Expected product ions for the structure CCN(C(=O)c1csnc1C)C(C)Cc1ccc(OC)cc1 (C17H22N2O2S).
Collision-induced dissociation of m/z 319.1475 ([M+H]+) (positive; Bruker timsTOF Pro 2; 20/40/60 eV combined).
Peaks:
77.0396/3 | 78.0468/2 |
91.0551/17 | 121.0657/100 |
126.0015/3 | 134.0733/3 |
149.0967/95 | 319.1485/9
CCS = 169.8
